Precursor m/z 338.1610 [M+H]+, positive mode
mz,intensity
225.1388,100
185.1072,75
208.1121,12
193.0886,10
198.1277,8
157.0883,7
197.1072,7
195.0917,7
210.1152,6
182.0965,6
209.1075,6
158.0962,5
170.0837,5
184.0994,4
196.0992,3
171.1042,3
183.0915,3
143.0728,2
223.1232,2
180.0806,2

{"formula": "C18H19N5O2", "rdbe": "12", "smiles": "c1(CC)cc(N2CCC(n3cc(C(=O)O)nn3)C2)c2ccccc2n1", "instrument": "Orbitrap ID-X", "collision_energy": "NCE 60"}
